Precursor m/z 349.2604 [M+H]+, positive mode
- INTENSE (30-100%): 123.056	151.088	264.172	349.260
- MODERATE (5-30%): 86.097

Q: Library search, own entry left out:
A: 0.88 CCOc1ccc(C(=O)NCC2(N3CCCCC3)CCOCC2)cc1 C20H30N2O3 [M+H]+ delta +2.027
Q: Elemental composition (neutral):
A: C19H32N4O2
Q: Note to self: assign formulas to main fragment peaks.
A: 264.172 C14H22N3O2+; 151.088 C8H11N2O+; 123.056 C6H7N2O+; 86.097 C5H12N+
Q: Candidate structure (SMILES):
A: CCn1nc(C)c(C(=O)NCC2(N3CCCCC3)CCOCC2)c1C
Q: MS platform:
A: Bruker timsTOF Pro 2
Q: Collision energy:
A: 20/40/60 eV combined
Q: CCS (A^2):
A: 187.3
